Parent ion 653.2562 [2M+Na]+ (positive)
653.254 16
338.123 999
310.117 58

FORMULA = C15H17N5O3
SMILES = CC(C(=O)N1CCC(C(=O)O)C1)n1nnc(-c2ccccc2)n1
INSTRUMENT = Bruker timsTOF Pro 2
COLLISION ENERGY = 20 eV
CCS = 241.7
